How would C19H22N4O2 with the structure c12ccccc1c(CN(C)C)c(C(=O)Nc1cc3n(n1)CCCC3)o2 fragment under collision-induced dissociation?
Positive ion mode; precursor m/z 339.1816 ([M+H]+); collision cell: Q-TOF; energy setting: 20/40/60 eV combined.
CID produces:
strong (>30%): 294.125 339.183 176.083
medium (5-30%): 164.083 122.036 131.050 266.130 148.052 148.088
weak (<5%): 159.045 202.087 103.055
Ion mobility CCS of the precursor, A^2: 188.8
